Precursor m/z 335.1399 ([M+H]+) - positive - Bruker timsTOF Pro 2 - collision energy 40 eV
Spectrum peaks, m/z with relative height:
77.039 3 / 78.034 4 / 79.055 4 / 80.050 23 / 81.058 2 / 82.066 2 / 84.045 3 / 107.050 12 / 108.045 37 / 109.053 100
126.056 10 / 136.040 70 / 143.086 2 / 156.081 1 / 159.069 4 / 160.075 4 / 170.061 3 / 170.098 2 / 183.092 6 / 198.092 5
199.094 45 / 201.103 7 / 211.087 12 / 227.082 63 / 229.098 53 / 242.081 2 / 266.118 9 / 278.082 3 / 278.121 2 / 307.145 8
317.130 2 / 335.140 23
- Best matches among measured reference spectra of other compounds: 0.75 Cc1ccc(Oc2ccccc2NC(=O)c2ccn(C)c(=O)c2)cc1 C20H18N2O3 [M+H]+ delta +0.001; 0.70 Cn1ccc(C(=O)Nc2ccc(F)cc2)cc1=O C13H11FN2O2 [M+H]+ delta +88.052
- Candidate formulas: C20H18N2O3 (+2.6 ppm), C12H22N4O5S (+4.6 ppm), C15H27ClN2S2 (+6.6 ppm), C7H18ClF3N10 (-9.1 ppm); 66 CHNOPSFCl formulas within 10 ppm
- What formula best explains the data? C20H18N2O3
- Which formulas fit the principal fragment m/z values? 229.098 C13H13N2O2+, 227.082 C13H11N2O2+, 211.087 C13H11N2O+, 136.040 C7H6NO2+, 109.053 C6H7NO+, 108.045 C6H6NO+, 107.050 C7H7O+, 80.050 C5H6N+
- What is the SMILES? Cc1ccc(Oc2ccc(NC(=O)c3ccn(C)c(=O)c3)cc2)cc1
